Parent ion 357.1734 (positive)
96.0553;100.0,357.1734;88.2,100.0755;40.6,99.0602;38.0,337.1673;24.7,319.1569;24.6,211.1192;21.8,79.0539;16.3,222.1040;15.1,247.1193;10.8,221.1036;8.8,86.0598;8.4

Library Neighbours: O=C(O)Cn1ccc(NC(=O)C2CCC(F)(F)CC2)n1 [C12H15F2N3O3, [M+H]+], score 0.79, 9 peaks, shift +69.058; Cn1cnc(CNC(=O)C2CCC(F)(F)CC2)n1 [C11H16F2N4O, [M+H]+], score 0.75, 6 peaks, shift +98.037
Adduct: [M+H]+
Formula: C16H22F2N4O3
Fragments: 100.0755 C5H10NO+; 99.0602 C6H8F+; 96.0553 C4H6N3+
Diagnostic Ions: 100.0755 = methylene-morpholinium
Smiles: O=C(Nc1ccn(CC(=O)N2CCOCC2)n1)C1CCC(F)(F)CC1
Name: 4,4-difluoro-N-{1-[2-(morpholin-4-yl)-2-oxoethyl]-1H-pyrazol-3-yl}cyclohexane-1-carboxamide
Instrument: Orbitrap ID-X
Collision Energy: NCE 20/30/45/60 merged
